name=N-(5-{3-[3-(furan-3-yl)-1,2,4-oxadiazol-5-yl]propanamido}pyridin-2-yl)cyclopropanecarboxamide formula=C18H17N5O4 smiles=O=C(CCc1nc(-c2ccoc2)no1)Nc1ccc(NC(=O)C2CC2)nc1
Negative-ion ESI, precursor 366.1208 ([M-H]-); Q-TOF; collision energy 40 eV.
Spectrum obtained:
(176.083,1.00); (202.062,0.33); (107.049,0.16); (187.088,0.09); (134.036,0.09); (230.094,0.06); (107.025,0.05); (257.105,0.04); (186.067,0.04); (162.067,0.03); (145.040,0.03); (231.089,0.02); (161.071,0.02)
Collision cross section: 201.0
